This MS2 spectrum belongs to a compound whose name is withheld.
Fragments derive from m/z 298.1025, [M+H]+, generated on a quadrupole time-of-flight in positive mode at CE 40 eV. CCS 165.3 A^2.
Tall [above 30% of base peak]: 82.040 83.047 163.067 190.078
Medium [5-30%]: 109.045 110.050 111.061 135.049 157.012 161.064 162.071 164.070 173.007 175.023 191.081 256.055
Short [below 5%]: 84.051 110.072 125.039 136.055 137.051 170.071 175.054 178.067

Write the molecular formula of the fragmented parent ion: C13H17FN3O2S+. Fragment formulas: 175.023 C7H8FO2S+, 173.007 C7H6FO2S+, 157.012 C7H6FOS+, 109.045 C7H6F+, 82.040 C3H4N3+. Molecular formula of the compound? C13H16FN3O2S. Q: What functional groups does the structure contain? aniline nitrogen, sulfonamide, benzene ring, pyrazole, aryl fluoride. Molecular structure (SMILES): Cc1ccc(F)c(S(=O)(=O)Nc2ccnn2C(C)C)c1.
